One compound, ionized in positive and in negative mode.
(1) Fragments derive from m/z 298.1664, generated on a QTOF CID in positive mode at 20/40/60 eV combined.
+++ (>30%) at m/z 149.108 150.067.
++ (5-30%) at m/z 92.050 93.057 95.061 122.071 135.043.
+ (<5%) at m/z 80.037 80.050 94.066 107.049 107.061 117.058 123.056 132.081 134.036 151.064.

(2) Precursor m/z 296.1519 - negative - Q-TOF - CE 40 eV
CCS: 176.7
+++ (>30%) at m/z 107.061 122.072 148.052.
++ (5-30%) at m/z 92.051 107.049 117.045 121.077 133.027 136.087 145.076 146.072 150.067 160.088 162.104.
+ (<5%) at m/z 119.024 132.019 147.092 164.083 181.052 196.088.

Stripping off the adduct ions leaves 297.1591 from 298.1664 as [M+H]+, 297.1592 from 296.1519 as [M-H]-.
Q: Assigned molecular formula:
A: C16H19N5O
Q: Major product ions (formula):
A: from the [M+H]+ precursor, 150.067 C7H8N3O+; 149.108 C9H13N2+; 135.043 C6H5N3O+; 93.057 C6H7N+; 92.050 C6H6N+
Q: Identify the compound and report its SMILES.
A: CCc1ncc(NC(=O)N(Cc2ccccn2)C2CC2)cn1
Q: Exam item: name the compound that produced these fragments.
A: 1-cyclopropyl-3-(2-ethylpyrimidin-5-yl)-1-[(pyridin-2-yl)methyl]urea
